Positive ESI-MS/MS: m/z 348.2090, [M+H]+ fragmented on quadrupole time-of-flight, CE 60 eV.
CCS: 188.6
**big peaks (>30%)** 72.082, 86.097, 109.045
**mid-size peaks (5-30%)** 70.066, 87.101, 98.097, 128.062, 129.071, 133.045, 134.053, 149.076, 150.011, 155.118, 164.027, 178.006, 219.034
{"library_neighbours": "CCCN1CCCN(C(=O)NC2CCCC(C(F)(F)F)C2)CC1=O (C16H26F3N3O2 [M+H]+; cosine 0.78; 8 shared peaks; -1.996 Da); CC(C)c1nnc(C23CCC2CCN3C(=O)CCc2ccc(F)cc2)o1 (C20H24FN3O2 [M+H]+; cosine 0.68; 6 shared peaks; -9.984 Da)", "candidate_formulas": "C20H30NO2P (+0.9 ppm), C16H27F2N3O3 (-0.9 ppm), C19H26FN3O2 (+2.4 ppm); 28 CHNOPSFCl formulas within 10 ppm", "formula": "C19H26FN3O2", "smiles": "CCCN1CCCN(C(=O)NC2CC(c3ccccc3F)C2)CC1=O"}
